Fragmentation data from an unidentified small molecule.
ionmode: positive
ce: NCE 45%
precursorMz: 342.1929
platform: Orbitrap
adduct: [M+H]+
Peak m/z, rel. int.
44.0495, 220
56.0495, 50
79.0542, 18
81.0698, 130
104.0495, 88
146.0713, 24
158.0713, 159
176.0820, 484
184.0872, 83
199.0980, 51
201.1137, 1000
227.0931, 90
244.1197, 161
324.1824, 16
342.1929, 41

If [M+H]+ is correct, the neutral compound is 342.1929 - 1.0073 = 341.1856 Da.
Candidates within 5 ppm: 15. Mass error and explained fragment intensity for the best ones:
C9H25FN9O2P +1.0 ppm, 96%
C18H23N5O2 +1.3 ppm, 100%
C10H27N7O4S +3.2 ppm, 70%
C13H24ClN9 +3.8 ppm, 49%
Best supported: C18H23N5O2, mass error +1.3 ppm, RDBE 10.
Fragment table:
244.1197 C12H14N5O+, loss of C6H10O
227.0931 C12H11N4O+, loss of C6H13NO
201.1137 C11H13N4+, loss of C7H11NO2
158.0713 C9H8N3+, loss of C9H16N2O2
104.0495 C7H6N+, loss of C11H18N4O2
81.0698 C6H9+, loss of C12H15N5O2
44.0495 C2H6N+, loss of C16H18N4O2
Substructures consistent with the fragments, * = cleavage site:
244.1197 *NC(=O)N1CCn2c(nnc2-c2ccccc2)C1
227.0931 *C(=O)N1CCn2c(nnc2-c2ccccc2)C1
201.1137 *N1CCn2c(nnc2-c2ccccc2)C1
81.0698 *C1CCC(*)CC1
Output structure OC1CCC(NC(=O)N2CCn3c(nnc3-c3ccccc3)C2)CC1, formula C18H23N5O2.
